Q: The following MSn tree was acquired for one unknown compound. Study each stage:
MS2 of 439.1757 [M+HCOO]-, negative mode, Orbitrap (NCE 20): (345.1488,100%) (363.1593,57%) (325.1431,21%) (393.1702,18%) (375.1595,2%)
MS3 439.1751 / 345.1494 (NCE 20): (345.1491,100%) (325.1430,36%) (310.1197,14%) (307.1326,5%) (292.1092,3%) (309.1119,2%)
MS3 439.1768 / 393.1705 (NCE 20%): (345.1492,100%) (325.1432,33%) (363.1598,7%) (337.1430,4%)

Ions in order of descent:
C22H28FO8-, minus C2H6O4 gives C20H22FO4-
C22H28FO8-, minus CH2O2 gives C21H26FO6-
Question: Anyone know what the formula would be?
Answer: C21H27FO6
Question: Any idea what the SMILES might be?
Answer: CC12C=CC(=O)C=C1CCC1C3CC(O)C(O)(C(=O)CO)C3(C)CC(O)C12F
Question: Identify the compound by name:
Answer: triamcinolone
